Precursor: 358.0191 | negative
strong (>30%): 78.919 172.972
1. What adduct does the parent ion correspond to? [M-H]-
2. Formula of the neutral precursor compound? C16H14BrN3O2
3. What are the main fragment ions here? 172.972 C5H6BrN2-, 78.919 Br-
4. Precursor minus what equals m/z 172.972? C11H7NO2
5. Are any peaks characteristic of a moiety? 78.919 = bromide
6. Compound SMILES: Cc1nn(Cc2cc(C(=O)O)c3ccccc3n2)c(C)c1Br
7. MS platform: Bruker timsTOF Pro 2
8. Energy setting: 60 eV
9. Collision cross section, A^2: 181.0
